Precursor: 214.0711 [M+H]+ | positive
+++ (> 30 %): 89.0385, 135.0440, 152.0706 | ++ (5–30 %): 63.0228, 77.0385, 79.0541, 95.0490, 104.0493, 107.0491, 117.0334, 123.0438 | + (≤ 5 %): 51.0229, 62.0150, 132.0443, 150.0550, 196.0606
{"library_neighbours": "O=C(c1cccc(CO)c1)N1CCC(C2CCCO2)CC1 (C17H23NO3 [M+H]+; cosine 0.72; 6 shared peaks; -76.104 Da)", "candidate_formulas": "C5H7F4N5 (+0.3 ppm), C9H11NO5 (+0.5 ppm), C7H13F2NO2S (+1.5 ppm), C6H12FNO6 (-4.9 ppm); 5 CHNOPSFCl formulas within 5 ppm", "formula": "C9H11NO5", "fragments": "152.0706 C8H10NO2+, 135.0440 C8H7O2+, 117.0334 C8H5O+, 89.0385 C7H5+, 63.0228 C5H3+", "rdbe": "5", "class": "Organic acids and derivatives > Carboxylic acids and derivatives > Amino acids, peptides, and analogues", "smiles": "NC(C(=O)O)C(O)c1ccc(O)c(O)c1", "name": "droxidopa", "instrument": "Orbitrap ID-X, MSn scans merged into one pseudo-MS2", "collision_energy": "merged NCE 15/20/40/60"}
